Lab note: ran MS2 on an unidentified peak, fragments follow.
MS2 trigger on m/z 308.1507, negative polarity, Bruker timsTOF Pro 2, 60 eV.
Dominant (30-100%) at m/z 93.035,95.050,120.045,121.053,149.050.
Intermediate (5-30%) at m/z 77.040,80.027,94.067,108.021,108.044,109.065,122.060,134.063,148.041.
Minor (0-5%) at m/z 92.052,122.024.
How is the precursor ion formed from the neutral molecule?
[M-H]-
Interpreted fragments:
149.050 C8H7NO2-; 148.041 C8H6NO2-; 121.053 C7H7NO-; 120.045 C7H6NO-; 108.021 C6H4O2-; 95.050 C6H7O-; 93.035 C6H5O-; 80.027 C5H4O-
Any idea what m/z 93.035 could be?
C6H5O-
Seeing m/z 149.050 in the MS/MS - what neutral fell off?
C8H15O3
Candidate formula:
C16H23NO5
Please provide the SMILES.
CCOC1CC(NC(=O)c2ccoc2CC)(C(=O)O)C1(C)C
State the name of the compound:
3-ethoxy-1-(2-ethylfuran-3-amido)-2,2-dimethylcyclobutane-1-carboxylic acid
